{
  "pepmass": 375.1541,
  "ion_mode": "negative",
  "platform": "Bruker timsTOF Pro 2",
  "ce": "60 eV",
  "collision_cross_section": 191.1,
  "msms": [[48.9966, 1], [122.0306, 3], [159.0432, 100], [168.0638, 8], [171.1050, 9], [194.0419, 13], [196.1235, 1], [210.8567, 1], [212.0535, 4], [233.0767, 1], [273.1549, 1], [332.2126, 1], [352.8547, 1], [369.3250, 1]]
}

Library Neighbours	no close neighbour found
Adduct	[M+HCOO]-
Neutral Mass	330.1555
Candidate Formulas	C16H21F3N2O2 (+1.2 ppm), C14H26F3O3P (-3.8 ppm), C18H22N2O4 (-6.2 ppm), C11H19F5N6 (-9.8 ppm); 46 CHNOPSFCl formulas within 10 ppm
Formula	C16H21F3N2O2
Rdbe	6
Smiles	Cc1cc(C(F)(F)F)ccc1CNC(=O)NC1CCC(O)CC1
